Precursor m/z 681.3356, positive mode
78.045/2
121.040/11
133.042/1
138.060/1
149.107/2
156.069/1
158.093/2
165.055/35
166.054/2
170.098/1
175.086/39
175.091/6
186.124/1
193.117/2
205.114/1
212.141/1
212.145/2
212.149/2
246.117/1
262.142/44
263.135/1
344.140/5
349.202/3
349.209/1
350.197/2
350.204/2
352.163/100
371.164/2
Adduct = [2M+Na]+
Neutral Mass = 329.1739
Formula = C18H23N3O3
Rdbe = 9
Smiles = COc1ccc(C(=O)N2CCCCC2Cn2cccn2)cc1OC
Instrument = Bruker timsTOF Pro 2
Collision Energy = 60 eV
Ccs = 260.4
